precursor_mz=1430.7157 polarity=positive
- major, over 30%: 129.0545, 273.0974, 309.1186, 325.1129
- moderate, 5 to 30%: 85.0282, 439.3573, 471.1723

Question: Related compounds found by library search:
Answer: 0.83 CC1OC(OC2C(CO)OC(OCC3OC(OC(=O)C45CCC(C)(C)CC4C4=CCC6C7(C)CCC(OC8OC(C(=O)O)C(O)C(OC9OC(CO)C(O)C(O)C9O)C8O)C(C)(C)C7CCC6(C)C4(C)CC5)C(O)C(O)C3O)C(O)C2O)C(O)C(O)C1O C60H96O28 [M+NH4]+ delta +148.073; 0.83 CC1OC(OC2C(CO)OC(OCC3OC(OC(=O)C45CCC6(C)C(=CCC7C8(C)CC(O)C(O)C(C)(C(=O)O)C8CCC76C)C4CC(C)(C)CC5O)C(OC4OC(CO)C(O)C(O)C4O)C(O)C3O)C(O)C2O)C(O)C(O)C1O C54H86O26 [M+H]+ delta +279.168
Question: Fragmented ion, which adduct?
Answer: [M+NH4]+
Question: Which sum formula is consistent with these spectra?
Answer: C66H108O32
Question: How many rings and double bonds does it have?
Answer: 13
Question: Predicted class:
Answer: Lipids and lipid-like molecules > Prenol lipids > Terpene glycosides
Question: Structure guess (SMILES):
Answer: CC1OC(OC2C(CO)OC(OCC3OC(OC(=O)C45CCC(C)(C)CC4C4=CCC6C7(C)CCC(OC8OC(CO)C(O)C(OC9OC(CO)C(O)C(O)C9O)C8O)C(C)(C)C7CCC6(C)C4(C)CC5)C(O)C(O)C3O)C(O)C2O)C(O)C(O)C1OC1OC(CO)C(O)C(O)C1O
Question: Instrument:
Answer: Orbitrap ID-X
Question: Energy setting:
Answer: NCE 15/20/60 merged
